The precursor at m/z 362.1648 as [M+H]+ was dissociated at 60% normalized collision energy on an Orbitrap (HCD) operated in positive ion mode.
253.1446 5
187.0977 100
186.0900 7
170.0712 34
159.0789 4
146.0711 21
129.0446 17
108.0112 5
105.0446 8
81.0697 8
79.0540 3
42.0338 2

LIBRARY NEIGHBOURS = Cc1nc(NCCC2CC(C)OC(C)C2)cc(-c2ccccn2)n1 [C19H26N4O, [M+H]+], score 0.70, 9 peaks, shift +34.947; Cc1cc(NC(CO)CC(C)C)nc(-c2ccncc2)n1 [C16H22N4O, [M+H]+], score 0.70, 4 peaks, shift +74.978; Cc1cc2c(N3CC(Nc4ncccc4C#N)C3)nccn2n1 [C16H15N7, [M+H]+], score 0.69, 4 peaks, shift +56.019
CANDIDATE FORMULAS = C11H22F3N5O5 (+0.6 ppm), C17H23N5O2S (+0.8 ppm), C14H30ClFNO4P (-2.7 ppm), C22H20FN3O (-4.2 ppm); 32 CHNOPSFCl formulas within 5 ppm
FORMULA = C17H23N5O2S
GROUPS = sulfonamide; pyridine; pyrimidine
SMILES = Cc1nc(NC2CCCC2CNS(C)(=O)=O)cc(-c2ccccn2)n1
